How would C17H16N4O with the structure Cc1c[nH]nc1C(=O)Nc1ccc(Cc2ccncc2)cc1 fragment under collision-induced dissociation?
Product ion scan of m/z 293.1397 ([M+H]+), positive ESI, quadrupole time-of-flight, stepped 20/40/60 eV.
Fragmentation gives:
Abundant, > 30 % | 109.0404; 185.1081; 293.1402
Less abundant, 5–30 % | 93.0579; 106.0660; 167.0734; 168.0812; 169.0887; 183.0922; 184.1002; 211.0872
Low abundance, ≤ 5 % | 92.0501; 118.0658; 143.0736; 156.0814; 166.0660
Collision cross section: 183.1
